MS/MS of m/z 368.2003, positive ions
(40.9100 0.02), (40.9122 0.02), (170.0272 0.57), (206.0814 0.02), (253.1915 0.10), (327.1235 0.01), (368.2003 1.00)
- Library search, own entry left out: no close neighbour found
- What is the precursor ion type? [M+H]+
- Elemental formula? C18H29N3O3S
- Calculated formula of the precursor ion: C18H30N3O3S+
- Putative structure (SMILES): Cc1csc(=O)n1CCC(=O)N1CCC(CCN2CCOCC2)CC1
- Instrument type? Orbitrap ID-X
- Energy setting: NCE 20
